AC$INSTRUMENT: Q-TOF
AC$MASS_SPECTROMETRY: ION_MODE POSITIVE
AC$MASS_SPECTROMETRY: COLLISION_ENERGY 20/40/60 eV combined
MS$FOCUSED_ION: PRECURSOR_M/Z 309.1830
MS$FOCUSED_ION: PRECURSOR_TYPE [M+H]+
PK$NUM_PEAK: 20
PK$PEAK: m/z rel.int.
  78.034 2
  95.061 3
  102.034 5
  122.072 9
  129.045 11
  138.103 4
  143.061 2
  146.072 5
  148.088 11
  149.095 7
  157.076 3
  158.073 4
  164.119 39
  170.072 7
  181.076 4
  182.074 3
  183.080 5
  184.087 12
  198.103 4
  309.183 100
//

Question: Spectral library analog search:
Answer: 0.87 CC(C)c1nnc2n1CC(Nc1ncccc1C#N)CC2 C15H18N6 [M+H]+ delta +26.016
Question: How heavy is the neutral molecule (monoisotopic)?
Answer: 308.1749
Question: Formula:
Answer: C17H20N6
Question: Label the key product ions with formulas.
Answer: 184.087 C11H10N3+, 183.080 C11H9N3+, 170.072 C10H8N3+, 164.119 C9H14N3+, 149.095 C8H11N3+, 148.088 C8H10N3+, 129.045 C8H5N2+, 122.072 C6H8N3+
Question: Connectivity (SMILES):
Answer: CC(C)c1nc2n(n1)CC(Nc1cnc3ccccc3n1)CC2
Question: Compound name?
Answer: N-[2-(propan-2-yl)-5H,6H,7H,8H-[1,2,4]triazolo[1,5-a]pyridin-6-yl]quinoxalin-2-amine
